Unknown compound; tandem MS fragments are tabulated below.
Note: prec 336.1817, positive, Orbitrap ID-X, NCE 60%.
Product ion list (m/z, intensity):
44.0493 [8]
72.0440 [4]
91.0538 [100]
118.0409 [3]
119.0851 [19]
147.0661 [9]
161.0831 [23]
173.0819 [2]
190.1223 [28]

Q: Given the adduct [M+H]+, what is the neutral mass? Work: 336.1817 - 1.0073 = 335.1744 Da.
We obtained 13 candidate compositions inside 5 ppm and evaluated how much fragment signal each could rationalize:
C19H21N5O -0.6 ppm, 100%
C18H25NO5 +3.4 ppm, 94%
C16H22FN5O2 -4.0 ppm, 100%
Candidate C19H21N5O preferred (-0.6 ppm, RDBE 12); candidates such as C16H22FN5O2 achieve the same coverage only with more heteroatom kinds.
Explaining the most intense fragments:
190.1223 C12H16NO+, loss of C7H6N4
147.0661 C7H7N4+, loss of C12H15NO
119.0851 C9H11+, loss of C10H11N5O
91.0538 C7H7+, loss of C12H15N5O; benzyl/tropylium
72.0440 C3H6NO+, loss of C16H16N4
44.0493 C2H6N+, loss of C17H16N4O
Fragment-to-structure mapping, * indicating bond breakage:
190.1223 *CCNC(=O)C(CC)c1ccccc1
147.0661 *n1ccc(-c2cnccn2)n1
119.0851 *C(CC)c1ccccc1
91.0538 *C(*)c1ccccc1
Answer: C19H21N5O, CCC(C(=O)NCCn1ccc(-c2cnccn2)n1)c1ccccc1
